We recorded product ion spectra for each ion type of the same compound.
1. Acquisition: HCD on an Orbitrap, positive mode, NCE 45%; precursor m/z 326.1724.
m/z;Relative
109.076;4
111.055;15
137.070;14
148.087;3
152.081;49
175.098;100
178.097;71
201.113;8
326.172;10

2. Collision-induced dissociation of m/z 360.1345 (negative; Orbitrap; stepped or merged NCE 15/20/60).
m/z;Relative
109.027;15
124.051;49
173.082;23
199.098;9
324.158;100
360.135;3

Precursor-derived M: 325.1651 from 326.1724 as [M+H]+, 325.1651 from 360.1345 as [M+Cl]-.
{"formula": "C16H19N7O", "fragments": "from the [M+H]+ precursor, 178.097 C9H12N3O+, 175.098 C9H11N4+, 152.081 C7H10N3O+, 137.070 C7H9N2O+, 111.055 C5H7N2O+", "smiles": "COc1cc(N2CCN(c3ncnc4cc(C)[nH]c34)CC2)ncn1", "name": "4-methoxy-6-(4-{6-methyl-5H-pyrrolo[3,2-d]pyrimidin-4-yl}piperazin-1-yl)pyrimidine"}
